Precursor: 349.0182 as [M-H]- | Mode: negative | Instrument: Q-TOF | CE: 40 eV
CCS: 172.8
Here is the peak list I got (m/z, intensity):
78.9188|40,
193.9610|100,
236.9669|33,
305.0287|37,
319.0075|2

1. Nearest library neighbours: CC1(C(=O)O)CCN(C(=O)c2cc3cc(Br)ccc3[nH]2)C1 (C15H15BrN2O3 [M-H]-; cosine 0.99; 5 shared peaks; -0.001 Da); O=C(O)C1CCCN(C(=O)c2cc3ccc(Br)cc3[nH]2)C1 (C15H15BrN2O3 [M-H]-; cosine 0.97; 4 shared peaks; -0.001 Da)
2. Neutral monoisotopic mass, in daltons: 350.0266
3. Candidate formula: C15H15BrN2O3
4. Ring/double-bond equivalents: 9
5. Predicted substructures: carboxylic acid; amide; benzene ring; indole; pyrrolidine; aryl bromide
6. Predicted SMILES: CC1(C(=O)O)CCN(C(=O)c2cc3ccc(Br)cc3[nH]2)C1
